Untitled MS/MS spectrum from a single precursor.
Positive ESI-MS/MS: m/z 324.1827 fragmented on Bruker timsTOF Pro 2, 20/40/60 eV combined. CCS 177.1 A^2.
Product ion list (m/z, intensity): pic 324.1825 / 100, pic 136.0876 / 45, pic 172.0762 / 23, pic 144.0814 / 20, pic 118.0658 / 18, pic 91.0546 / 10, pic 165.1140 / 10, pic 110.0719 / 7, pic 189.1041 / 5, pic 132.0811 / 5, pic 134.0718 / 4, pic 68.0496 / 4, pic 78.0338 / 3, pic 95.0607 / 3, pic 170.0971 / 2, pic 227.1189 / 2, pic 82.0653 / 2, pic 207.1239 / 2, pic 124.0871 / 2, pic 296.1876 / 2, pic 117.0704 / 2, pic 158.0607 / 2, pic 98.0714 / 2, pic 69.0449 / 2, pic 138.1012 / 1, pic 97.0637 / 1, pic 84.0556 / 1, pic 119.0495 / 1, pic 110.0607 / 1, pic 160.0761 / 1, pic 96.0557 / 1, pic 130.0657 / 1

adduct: [M+H]+
precursor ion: C18H22N5O+
formula: C18H21N5O
smiles: Cc1ccc(-c2cc(CNC3CCc4nc(C)nn4C3)on2)cc1
